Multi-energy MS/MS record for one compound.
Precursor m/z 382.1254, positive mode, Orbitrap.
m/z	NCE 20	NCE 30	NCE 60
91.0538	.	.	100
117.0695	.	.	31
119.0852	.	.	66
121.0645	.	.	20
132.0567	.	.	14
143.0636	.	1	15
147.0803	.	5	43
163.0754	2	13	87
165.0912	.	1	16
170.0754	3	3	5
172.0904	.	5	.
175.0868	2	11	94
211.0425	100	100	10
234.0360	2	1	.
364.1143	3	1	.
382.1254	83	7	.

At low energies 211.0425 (C10H11O3S+) dominates the spectrum; 91.0538 (C7H7+) does so at high energies.
Adduct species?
[M+H]+
Empirical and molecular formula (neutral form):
C17H23N3O3S2
Output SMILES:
CC1(C)Cc2cc(S(=O)(=O)NCc3nnc(C(C)(C)C)s3)ccc2O1
